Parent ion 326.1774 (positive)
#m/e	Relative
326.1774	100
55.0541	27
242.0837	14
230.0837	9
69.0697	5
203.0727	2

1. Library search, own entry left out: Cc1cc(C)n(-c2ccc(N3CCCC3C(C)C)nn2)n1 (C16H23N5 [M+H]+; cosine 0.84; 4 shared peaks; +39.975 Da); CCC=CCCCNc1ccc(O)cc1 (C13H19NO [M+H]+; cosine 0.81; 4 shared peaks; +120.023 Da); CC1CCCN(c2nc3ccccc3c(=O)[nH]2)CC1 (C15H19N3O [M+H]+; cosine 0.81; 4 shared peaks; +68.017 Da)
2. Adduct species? [M+H]+
3. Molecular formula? C18H20FN5
4. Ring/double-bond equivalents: 11
5. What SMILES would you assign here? CC1CC(C)CN(c2ncnc3c2cnn3-c2ccc(F)cc2)C1
6. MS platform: Orbitrap ID-X
7. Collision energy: merged NCE 20/60
